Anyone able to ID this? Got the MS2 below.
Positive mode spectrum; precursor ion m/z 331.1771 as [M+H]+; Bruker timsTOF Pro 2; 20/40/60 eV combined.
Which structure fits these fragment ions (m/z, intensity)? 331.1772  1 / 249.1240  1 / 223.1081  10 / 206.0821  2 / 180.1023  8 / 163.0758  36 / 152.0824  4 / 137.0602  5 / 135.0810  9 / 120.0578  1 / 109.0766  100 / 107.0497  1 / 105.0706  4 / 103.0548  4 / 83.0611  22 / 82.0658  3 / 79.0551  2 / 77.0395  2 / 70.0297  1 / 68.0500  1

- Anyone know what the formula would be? C17H22N4O3
- Annotated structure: COc1ccc2c(c1)OCC(NC(=O)NC(C)c1cnn(C)c1)C2
